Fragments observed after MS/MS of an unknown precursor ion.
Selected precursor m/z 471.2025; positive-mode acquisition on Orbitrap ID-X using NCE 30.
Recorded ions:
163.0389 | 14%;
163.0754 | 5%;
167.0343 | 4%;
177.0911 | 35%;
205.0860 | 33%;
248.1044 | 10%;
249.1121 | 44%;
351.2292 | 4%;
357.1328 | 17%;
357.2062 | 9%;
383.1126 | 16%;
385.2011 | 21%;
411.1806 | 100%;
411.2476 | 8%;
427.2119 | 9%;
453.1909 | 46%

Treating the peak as [M+H]+ leaves a neutral of 471.2025 - 1.0073 = 470.1952 Da.
Exam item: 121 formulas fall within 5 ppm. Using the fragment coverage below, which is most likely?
C23H31FO9 0.0 ppm, 82%
C19H27F5N4O4 0.0 ppm, 82%
C17H24F2N10O4 +0.5 ppm, 82%
C19H30N6O6S +1.0 ppm, 92%
C26H30O8 +2.5 ppm, 97%
The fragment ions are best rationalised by C26H30O8 (delta +2.5 ppm, RDBE 12).
Fragment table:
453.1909 C26H29O7+, loss of water (H2O)
411.1806 C24H27O6+, loss of C2H4O2
385.2011 C23H29O5+, loss of C3H2O3
357.1328 C20H21O6+, loss of C6H10O2
249.1121 C14H17O4+, loss of C12H14O4
205.0860 C12H13O3+, loss of C14H18O5
177.0911 C11H13O2+, loss of C15H18O6
Which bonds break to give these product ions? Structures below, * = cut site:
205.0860 *c1cc(O)c(C(=O)O)c(CCCCC)c1*
Where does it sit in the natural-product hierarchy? Polyketides / Aromatic polyketides / Depsidones
List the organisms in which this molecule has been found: Hypogymnia vittata, Hypogymnia tubulosa, Hypogymnia physodes, among others
Identification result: Physodic acid (C26H30O8) with SMILES CCCCCC(=O)Cc1cc(O)cc2c1C(=O)Oc1cc(O)c(C(=O)O)c(CCCCC)c1O2.
